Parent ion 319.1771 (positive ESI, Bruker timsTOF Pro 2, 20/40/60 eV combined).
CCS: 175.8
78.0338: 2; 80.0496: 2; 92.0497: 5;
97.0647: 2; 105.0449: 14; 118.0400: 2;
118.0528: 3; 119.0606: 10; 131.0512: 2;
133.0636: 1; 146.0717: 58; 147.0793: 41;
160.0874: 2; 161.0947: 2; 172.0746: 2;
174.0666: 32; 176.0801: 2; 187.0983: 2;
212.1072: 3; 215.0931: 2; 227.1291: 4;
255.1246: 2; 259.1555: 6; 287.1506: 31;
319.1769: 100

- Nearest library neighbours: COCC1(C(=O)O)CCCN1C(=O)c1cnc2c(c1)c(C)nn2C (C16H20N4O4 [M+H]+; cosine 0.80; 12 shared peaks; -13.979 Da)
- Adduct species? [M+H]+
- Neutral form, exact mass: 318.1692
- Candidate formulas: C16H22N4O3 (+2.0 ppm), C15H27ClN2O3 (-3.8 ppm), C11H22F4N4O2 (+6.1 ppm), C11H20F2N8O (-9.4 ppm); 23 CHNOPSFCl formulas within 10 ppm
- Molecular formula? C16H22N4O3
- State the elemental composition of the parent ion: C16H23N4O3+
- MS2 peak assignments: 287.1506 C15H19N4O2+; 259.1555 C14H19N4O+; 174.0666 C9H8N3O+; 146.0717 C8H8N3+; 92.0497 C6H6N+
- Assigned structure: COCC1CC(OC)CN1C(=O)c1cc(C)nc2c1cnn2C
